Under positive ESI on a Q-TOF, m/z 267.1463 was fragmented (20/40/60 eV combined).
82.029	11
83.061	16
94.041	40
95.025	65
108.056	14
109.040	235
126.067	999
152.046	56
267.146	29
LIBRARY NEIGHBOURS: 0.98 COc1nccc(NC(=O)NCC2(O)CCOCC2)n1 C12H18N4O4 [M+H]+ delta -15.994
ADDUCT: [M+H]+
CANDIDATE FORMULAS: C9H19FN4O4 (0.0 ppm), C12H18N4O3 (+4.3 ppm), C10H15FN8 (-5.1 ppm), C10H20F2N4S (+5.1 ppm); 12 CHNOPSFCl formulas within 10 ppm
FORMULA: C12H18N4O3
SMILES: COc1nccc(NC(=O)NCC2CCOCC2)n1
